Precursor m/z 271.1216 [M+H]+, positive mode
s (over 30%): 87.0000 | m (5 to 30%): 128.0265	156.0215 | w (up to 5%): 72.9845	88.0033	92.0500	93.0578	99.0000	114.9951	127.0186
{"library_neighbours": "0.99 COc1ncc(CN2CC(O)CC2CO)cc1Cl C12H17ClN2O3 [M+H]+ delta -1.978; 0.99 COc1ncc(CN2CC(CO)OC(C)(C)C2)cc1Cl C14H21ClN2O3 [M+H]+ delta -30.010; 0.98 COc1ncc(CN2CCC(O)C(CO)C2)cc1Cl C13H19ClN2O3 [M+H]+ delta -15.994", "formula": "C13H19ClN2O2", "groups": "alcohol; methoxy; tertiary amine; pyridine; piperidine; aryl chloride", "smiles": "COc1ncc(CN2CCC(O)CC2C)cc1Cl", "instrument": "Bruker timsTOF Pro 2", "collision_energy": "60 eV", "ccs": "163.2"}
